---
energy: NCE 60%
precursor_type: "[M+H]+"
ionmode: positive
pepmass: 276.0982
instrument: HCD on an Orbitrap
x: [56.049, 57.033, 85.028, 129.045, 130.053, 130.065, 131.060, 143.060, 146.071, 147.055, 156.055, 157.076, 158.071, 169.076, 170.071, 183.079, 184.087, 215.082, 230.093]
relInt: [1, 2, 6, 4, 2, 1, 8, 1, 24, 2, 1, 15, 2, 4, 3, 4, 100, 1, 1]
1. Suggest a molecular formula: C13H13N3O4
2. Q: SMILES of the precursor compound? O=C(O)CCC(Nc1ncnc2ccccc12)C(=O)O
